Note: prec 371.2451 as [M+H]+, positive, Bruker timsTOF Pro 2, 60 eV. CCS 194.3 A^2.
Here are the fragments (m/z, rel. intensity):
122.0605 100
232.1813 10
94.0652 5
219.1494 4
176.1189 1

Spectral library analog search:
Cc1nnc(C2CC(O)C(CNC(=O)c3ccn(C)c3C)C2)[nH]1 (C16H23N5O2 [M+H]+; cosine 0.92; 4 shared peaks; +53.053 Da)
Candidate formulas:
C21H30N4O2 (+2.6 ppm), C16H31ClN8 (+4.9 ppm), C16H30F4N4O (+6.1 ppm); 36 CHNOPSFCl formulas within 10 ppm
Formula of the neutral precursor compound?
C21H30N4O2
Elemental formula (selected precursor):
C21H31N4O2+
DBE:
9
Inferred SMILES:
Cc1c(C(=O)N(C)CC2CCCCN2C(=O)c2ccn(C)c2C)ccn1C
